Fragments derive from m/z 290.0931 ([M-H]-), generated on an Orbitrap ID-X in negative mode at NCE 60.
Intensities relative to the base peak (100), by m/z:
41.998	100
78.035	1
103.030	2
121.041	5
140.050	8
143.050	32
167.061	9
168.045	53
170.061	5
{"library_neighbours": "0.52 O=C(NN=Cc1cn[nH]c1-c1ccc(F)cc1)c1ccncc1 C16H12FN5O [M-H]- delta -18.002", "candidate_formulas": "C17H13N3O2 (-1.4 ppm), C12H13F4N3O (+3.1 ppm), C12H16F3N3S (-4.6 ppm); 17 CHNOPSFCl formulas within 5 ppm", "formula": "C17H13N3O2", "diagnostic_ions": "41.998 = cyanate", "groups": "amide; phenol; benzene ring; pyridine", "smiles": "O=C(NN=Cc1c(O)ccc2ccccc12)c1ccncc1"}
